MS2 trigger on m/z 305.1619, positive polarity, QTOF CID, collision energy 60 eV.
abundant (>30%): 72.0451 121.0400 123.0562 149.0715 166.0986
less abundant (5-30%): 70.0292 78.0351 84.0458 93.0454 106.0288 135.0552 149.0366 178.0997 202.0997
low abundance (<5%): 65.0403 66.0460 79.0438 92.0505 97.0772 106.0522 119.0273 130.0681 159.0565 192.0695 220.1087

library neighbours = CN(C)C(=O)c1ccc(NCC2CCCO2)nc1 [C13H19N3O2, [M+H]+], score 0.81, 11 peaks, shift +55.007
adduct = [M+H]+
formula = C15H20N4O3
fragments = 166.0986 C8H12N3O+, 123.0562 C6H7N2O+, 72.0451 C3H6NO+
smiles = N(C)(C)C(=O)c1ccc(NC(=O)C2CC(=O)N(CC)C2)nc1
